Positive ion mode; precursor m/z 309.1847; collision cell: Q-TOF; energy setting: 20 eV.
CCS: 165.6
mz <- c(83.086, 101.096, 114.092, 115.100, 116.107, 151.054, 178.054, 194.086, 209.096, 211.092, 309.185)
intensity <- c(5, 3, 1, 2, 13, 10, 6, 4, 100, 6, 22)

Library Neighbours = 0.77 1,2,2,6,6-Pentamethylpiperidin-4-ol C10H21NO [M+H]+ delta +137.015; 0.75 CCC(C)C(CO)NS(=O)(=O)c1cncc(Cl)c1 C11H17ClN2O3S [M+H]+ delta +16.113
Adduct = [M+H]+
Candidate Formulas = C13H28N2O4S (+1.4 ppm), C16H24F4O (+3.6 ppm), C13H25FN2O5 (+8.7 ppm); 22 CHNOPSFCl formulas within 10 ppm
Formula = C13H28N2O4S
Precursor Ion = C13H29N2O4S+
Fragments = 209.096 C7H17N2O3S+; 194.086 C7H16NO3S+; 178.054 C6H12NO3S+; 116.107 C6H14NO+; 83.086 C6H11+
Groups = alcohol, sulfonamide, morpholine
Smiles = CC1CN(S(=O)(=O)N(C)C(CO)C(C)(C)C)C(C)CO1
